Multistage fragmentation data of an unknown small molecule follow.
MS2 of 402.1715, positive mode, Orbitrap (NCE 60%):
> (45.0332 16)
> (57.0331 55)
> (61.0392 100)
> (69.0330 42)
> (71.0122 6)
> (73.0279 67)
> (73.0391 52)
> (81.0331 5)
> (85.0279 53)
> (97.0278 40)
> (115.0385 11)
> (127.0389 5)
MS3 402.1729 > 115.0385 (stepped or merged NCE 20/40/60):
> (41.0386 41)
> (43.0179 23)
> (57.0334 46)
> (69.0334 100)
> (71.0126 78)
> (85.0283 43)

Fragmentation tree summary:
C13H28N3O11+ -(C8H21N3O8)-> C5H7O3+
1. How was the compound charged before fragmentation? [M+NH4]+
2. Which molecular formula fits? C13H24N2O11
3. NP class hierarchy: Alkaloids > Pseudoalkaloids
4. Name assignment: Macrozamin
5. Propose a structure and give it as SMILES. C[N+]([O-])=NCOC1OC(COC2OCC(O)C(O)C2O)C(O)C(O)C1O
6. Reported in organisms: Cycas revoluta, Cycas media
